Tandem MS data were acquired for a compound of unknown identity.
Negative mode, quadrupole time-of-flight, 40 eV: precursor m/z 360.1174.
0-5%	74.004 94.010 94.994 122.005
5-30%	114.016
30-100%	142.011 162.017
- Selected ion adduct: [M-H]-
- Chemical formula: C15H18F3N3O4
- Give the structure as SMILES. CNC(=O)C1(COC)CCCN1C(=O)c1ccc(C(F)(F)F)c(=O)[nH]1
